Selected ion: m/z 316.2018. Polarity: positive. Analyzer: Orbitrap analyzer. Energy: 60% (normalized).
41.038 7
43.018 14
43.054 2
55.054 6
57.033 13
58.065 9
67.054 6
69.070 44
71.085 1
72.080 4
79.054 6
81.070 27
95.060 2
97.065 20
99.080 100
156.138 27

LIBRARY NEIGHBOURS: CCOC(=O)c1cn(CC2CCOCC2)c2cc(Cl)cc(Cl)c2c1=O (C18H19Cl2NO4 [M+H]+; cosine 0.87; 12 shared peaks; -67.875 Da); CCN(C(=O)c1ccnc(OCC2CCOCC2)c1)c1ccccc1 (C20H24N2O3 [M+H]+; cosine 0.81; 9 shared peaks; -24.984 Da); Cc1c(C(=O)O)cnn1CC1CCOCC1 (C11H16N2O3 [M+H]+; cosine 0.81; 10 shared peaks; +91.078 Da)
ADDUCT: [M+H]+
FORMULA: C18H25N3O2
PRECURSOR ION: C18H26N3O2+
NAME: methyl({1-[5-(3-methylphenyl)-1,3,4-oxadiazol-2-yl]ethyl})[(oxan-4-yl)methyl]amine
SMILES: O1CCC(CN(C)C(C)c2nnc(-c3cccc(C)c3)o2)CC1
